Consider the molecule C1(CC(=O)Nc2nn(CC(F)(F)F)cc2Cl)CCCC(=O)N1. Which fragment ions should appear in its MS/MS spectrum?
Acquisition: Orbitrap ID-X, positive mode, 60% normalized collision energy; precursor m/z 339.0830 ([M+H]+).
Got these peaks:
> 30 % | 55.0176 [C3H3O+]; 98.0597 [C5H8NO+]; 200.0196 [C5H6ClF3N3+]
5–30 % | 55.0540 [C4H7+]; 70.0648 [C4H8N+]; 130.0164 [C4H5ClN3+]; 145.9976; 180.0134 [C5H5ClF2N3+]; 224.0200 [C7H6ClF3N3+]
≤ 5 % | 117.0086; 165.0506
